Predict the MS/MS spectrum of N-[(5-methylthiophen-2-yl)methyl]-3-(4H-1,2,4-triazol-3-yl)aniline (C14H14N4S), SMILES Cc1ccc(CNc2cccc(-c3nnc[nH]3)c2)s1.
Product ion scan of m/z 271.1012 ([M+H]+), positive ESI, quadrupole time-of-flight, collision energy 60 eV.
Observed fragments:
67.055; 13 / 77.039; 45 "C6H5+" / 78.047; 37 "C6H6+" / 79.042; 4 / 85.011; 6 "C4H5S+" / 89.038; 6 "C7H5+" / 90.034; 5 "C6H4N+" / 91.042; 5 "C6H5N+" / 92.050; 11 "C6H6N+" / 104.050; 9 "C7H6N+" / 105.045; 5 / 105.058; 10 "C7H7N+" / 106.052; 7 / 111.027; 100 "C6H7S+" / 117.045; 4 / 118.053; 6 / 119.060; 10 / 132.056; 5 / 133.064; 50
CCS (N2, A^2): 161.2
